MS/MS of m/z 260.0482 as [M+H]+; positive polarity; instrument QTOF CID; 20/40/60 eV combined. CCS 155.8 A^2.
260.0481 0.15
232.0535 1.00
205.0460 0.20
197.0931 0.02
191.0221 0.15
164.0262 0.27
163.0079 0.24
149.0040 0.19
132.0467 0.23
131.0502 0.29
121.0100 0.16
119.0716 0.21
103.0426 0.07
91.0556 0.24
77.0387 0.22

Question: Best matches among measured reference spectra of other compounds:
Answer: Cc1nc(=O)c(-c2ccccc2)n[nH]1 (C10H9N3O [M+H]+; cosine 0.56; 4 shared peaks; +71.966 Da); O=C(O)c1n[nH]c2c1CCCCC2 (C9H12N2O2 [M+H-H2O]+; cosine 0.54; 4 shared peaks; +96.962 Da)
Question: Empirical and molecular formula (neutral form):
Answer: C12H9N3O2S
Question: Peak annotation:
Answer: 232.0535 C11H10N3OS+; 91.0556 C7H7+; 77.0387 C6H5+
Question: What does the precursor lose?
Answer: CO (carbon monoxide) to 232.0535
Question: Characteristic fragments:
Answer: 91.0556 = benzyl/tropylium, 77.0387 = phenyl
Question: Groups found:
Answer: methoxy; benzene ring; thiazole
Question: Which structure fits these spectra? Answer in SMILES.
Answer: COc1ccccc1C=c1sc2ncnn2c1=O
